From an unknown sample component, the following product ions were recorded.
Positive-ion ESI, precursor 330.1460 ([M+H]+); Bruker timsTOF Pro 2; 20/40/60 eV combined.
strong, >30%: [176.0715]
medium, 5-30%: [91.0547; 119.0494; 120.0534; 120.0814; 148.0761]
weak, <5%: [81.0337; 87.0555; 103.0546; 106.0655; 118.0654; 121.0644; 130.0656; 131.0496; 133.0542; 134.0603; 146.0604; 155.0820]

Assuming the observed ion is [M+H]+, M is 330.1460 - 1.0073 = 329.1387 Da.
Only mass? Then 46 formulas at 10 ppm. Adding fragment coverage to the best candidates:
C14H20FN3O5 +0.1 ppm, 99%
C17H19N3O4 +3.5 ppm, 98%
C11H20N7O3P +6.7 ppm, 99%
Fragment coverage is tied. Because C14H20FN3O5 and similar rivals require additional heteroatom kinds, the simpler C17H19N3O4 is chosen (+3.5 ppm; RDBE 10).
Fragment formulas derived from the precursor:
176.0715 C10H10NO2+, loss of C7H10N2O2
148.0761 C9H10NO+, loss of C8H10N2O3
120.0814 C8H10N+, loss of C9H10N2O4
119.0494 C8H7O+, loss of C9H13N3O3
91.0547 C7H7+, loss of C10H13N3O4; benzyl/tropylium
Fragment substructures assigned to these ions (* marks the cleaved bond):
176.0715 *C(C)c1ccc2c(c1)NC(=O)CO2
The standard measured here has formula C17H19N3O4 and structure CC(NC(=O)N(C)Cc1ccco1)c1ccc2c(c1)NC(=O)CO2.
